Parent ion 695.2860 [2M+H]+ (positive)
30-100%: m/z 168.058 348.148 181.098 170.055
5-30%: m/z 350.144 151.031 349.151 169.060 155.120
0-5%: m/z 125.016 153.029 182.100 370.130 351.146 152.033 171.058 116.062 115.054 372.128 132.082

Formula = C18H22ClN3O2
Fragments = 348.148 C18H23ClN3O2+; 181.098 C9H13N2O2+; 168.058 C9H11ClN+; 155.120 C8H15N2O+; 151.031 C9H8Cl+; 125.016 C7H6Cl+
Smiles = Cc1noc(C)c1CCCNC(=O)NC1CC1c1cccc(Cl)c1
Instrument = Bruker timsTOF Pro 2
Collision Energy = stepped 20/40/60 eV
Ccs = 256.8
